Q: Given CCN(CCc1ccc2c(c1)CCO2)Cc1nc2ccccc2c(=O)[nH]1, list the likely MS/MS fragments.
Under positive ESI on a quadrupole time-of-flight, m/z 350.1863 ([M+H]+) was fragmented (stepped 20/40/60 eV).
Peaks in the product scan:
peak 91.0544 I=16 "C7H7+"
peak 107.0494 I=8 "C7H7O+"
peak 119.0859 I=9 "C9H11+"
peak 147.0811 I=100 "C10H11O+"
peak 204.1390 I=21 "C13H18NO+"
peak 350.1866 I=45 "C21H24N3O2+"
